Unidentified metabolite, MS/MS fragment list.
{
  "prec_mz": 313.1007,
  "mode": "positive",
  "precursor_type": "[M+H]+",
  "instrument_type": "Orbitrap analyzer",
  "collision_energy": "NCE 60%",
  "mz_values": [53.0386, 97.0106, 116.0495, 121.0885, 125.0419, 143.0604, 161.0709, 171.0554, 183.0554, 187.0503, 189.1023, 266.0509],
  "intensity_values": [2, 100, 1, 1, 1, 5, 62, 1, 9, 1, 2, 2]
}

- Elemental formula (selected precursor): C17H17N2O2S+
- Neutral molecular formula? C17H16N2O2S
- What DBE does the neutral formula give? 11
- Structure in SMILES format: CCOc1ccc2cccc(NC(=O)Cc3cccs3)c2n1
